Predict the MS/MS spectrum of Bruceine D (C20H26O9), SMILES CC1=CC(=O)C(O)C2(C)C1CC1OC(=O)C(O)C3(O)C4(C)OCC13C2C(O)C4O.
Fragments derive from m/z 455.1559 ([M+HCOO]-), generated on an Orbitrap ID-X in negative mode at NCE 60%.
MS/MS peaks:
 mass/charge        Abund        label
     373.128           40    C20H21O7-
     289.144           35    C17H21O4-
     271.133          100    C17H19O3-
     253.123           32
     243.138           15    C16H19O2-
     241.123           19    C16H17O2-
     238.099           14    C16H14O2-
     225.128           15
     213.128           23
     211.112           52
     199.112           15
     173.097           17
     143.035           13
     139.076           19     C8H11O2-
     137.061           57      C8H9O2-
     121.065           24       C8H9O-
      75.008           41      C2H3O3-
      71.050           29       C4H7O-
      71.013           15      C3H3O2-
      44.998           60        CHO2-
